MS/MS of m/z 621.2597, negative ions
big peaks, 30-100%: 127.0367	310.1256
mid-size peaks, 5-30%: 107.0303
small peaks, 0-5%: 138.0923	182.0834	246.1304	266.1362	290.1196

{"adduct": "[2M-H]-", "formula": "C16H19F2NO3", "precursor_ion": "C32H37F4N2O6-", "fragments": "310.1256 C16H18F2NO3-, 266.1362 C15H18F2NO-, 127.0367 C7H5F2-, 107.0303 C7H4F-", "smiles": "Cc1cc(F)c(C(=O)N2CCCCC2CCC(=O)O)cc1F", "instrument": "Bruker timsTOF Pro 2", "collision_energy": "60 eV", "ccs": "233.9"}
